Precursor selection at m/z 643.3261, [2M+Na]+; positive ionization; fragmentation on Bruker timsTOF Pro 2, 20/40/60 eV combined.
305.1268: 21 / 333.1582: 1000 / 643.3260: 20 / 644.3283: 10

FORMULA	C19H22N2O2
PRECURSOR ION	C38H44N4NaO4+
FRAGMENTS	333.1582 C19H22N2NaO2+
NAME	3-methoxy-N-[1-(1-phenylcyclobutyl)ethyl]pyridine-2-carboxamide
SMILES	COc1cccnc1C(=O)NC(C)C1(c2ccccc2)CCC1
